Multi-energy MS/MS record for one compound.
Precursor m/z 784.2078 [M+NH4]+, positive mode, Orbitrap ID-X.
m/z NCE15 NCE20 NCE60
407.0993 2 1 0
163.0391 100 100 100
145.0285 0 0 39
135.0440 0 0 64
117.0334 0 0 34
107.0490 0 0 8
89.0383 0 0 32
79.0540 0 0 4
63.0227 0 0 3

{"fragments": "163.0391 C9H7O3+, 145.0285 C9H5O2+, 135.0440 C8H7O2+, 117.0334 C8H5O+, 89.0383 C7H5+", "formula": "C37H34O18", "class": "Organic acids and derivatives > Carboxylic acids and derivatives > Hexacarboxylic acids and derivatives", "smiles": "C(=Cc1ccc(O)c(O)c1)C(=O)OC(C(OC(=O)C=Cc1ccc(O)c(O)c1)C(=O)O)C(OC(=O)C=Cc1ccc(O)c(O)c1)C(OC(=O)C(C)C)C(=O)O"}
